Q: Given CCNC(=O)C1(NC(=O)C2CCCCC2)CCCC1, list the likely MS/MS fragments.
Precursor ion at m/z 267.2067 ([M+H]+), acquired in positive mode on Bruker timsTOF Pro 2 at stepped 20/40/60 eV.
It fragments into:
194.155 999
84.081 442 C5H10N+
222.149 424
83.086 115 C6H11+
208.142 58
126.065 44
111.079 40 C7H11O+
140.104 37 C8H14NO+
Ion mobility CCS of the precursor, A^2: 236.8
